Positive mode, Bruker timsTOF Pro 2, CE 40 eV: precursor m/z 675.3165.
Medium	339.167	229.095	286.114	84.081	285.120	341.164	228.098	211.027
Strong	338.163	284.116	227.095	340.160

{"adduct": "[2M+H]+", "formula": "C17H24ClN3O2", "smiles": "CC(C)N(C)C(=O)c1ccc(Cl)c(NC(=O)CNCC2CC2)c1"}
